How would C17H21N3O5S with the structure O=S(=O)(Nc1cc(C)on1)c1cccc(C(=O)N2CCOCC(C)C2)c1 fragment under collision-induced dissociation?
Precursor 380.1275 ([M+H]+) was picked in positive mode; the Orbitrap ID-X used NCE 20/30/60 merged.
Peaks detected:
65.0383 2
76.0304 9
90.0335 3
92.0491 4
95.0487 3
103.0538 7
104.0252 31
118.0284 8
125.0341 4
128.0491 5
131.0601 4
136.0151 8
145.0757 4
146.0597 4
158.0471 9
173.0709 3
218.1179 5
265.0279 12
283.0387 100
380.1276 26
